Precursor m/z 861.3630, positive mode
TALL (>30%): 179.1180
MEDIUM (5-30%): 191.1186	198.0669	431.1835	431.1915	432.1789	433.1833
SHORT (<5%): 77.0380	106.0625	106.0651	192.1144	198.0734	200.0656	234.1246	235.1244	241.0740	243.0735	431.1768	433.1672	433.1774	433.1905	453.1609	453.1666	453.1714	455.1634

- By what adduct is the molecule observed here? [2M+H]+
- Calculate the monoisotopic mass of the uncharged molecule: 430.1772
- Molecular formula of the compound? C22H27ClN4O3
- Any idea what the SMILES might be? CC(C)NC(=O)Nc1ccc(CNC(=O)N2CCOC(c3ccccc3Cl)C2)cc1
- Which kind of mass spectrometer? Bruker timsTOF Pro 2
- Which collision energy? 40 eV
- Collision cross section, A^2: 283.9
